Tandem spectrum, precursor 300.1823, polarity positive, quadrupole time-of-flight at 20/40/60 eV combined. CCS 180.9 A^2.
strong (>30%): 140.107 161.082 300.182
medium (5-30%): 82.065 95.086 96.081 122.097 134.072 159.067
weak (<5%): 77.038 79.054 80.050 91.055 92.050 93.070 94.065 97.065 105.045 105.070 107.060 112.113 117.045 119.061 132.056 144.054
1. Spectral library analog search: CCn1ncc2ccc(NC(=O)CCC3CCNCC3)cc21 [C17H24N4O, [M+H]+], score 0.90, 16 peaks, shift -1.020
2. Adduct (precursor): [M+H]+
3. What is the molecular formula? C16H21N5O
4. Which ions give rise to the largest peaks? 161.082 C8H9N4+; 159.067 C8H7N4+; 140.107 C8H14NO+; 122.097 C8H12N+; 96.081 C6H10N+; 95.086 C7H11+; 93.070 C7H9+; 82.065 C5H8N+
5. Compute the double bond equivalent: 9
6. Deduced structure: O=C(CCC1CCNCC1)Nc1ccc(-c2ncn[nH]2)cc1
